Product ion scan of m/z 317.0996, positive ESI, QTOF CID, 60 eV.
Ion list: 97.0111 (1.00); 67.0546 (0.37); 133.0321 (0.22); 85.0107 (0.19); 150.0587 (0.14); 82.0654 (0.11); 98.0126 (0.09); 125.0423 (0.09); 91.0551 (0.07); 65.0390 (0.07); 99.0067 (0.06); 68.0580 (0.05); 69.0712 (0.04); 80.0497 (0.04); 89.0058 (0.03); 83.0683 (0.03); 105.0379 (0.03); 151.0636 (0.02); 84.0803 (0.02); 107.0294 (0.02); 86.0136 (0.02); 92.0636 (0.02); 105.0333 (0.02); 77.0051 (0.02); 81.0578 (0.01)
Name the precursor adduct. [M+H]+
What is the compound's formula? C13H20N2O3S2
SMILES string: O=S1(=O)CCCC1CNC(=O)NCC(C)c1cccs1
Assigned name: 3-[(1,1-dioxo-1lambda6-thiolan-2-yl)methyl]-1-[2-(thiophen-2-yl)propyl]urea
